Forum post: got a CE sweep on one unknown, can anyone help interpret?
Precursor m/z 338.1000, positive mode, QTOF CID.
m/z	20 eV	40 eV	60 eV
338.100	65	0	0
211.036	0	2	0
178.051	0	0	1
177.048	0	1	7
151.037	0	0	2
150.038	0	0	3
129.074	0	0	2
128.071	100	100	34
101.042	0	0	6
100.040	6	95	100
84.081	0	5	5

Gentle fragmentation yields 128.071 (C6H10NO2+) as the main ion, while stronger fragmentation makes 100.040 (C4H6NO2+) the main ion.
Question: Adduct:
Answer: [M+H]+
Question: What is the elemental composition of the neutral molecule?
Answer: C15H19N3O2S2
Question: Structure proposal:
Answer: Cc1nc(SCCCN2CCOC2=O)c2c(C)c(C)sc2n1
